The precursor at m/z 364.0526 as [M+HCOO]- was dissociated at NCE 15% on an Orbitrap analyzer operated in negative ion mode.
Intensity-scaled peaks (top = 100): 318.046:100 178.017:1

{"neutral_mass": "319.0546", "formula": "C15H14ClN3OS", "smiles": "OC(CCNc1ncnc2ccc(Cl)cc12)c1ccsc1"}
